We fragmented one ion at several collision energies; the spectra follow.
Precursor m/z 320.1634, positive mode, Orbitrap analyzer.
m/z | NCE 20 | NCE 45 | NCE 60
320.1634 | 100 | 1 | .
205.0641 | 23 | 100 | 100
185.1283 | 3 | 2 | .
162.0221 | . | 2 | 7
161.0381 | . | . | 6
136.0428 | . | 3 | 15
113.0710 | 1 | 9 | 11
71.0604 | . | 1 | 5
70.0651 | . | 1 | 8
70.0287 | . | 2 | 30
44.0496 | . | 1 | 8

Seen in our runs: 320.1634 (C13H26N3O4S+) tops the low-energy scan, 205.0641 (C7H13N2O3S+) tops the high-energy scan.
- Ion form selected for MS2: [M+H]+
- Identify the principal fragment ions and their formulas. 205.0641 C7H13N2O3S+, 136.0428 C4H10NO2S+, 113.0710 C5H9N2O+, 70.0287 C3H4NO+
- Proposed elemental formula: C13H25N3O4S
- Compound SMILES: CC1(C)COCCN1CCNC(=O)N1CCS(=O)(=O)CC1
